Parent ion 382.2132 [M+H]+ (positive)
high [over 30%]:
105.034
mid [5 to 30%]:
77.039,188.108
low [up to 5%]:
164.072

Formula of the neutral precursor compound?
C22H27N3O3
Which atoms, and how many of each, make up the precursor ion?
C22H28N3O3+
Annotate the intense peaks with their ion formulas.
188.108 C12H14NO+; 164.072 C9H10NO2+; 105.034 C7H5O+; 77.039 C6H5+
Deduced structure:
CC(C)c1cc(C(=O)N(C)C2CCN(C(=O)c3ccccc3)CC2)cc(O)n1
Instrument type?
Bruker timsTOF Pro 2
CE:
40 eV
Collision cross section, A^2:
189.0
